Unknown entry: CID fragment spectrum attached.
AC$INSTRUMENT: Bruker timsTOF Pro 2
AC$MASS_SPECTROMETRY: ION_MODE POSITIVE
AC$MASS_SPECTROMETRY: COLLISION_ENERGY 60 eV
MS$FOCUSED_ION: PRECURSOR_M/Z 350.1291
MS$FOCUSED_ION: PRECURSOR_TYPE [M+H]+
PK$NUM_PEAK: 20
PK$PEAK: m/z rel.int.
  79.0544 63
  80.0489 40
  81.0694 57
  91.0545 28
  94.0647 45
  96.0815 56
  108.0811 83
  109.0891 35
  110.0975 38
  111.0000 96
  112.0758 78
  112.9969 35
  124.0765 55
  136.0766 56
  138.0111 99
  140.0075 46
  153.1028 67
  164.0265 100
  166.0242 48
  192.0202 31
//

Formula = C17H20ClN3O3
Smiles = NC(=O)CC1(O)CCCN(Cc2cc(-c3ccc(Cl)cc3)no2)C1
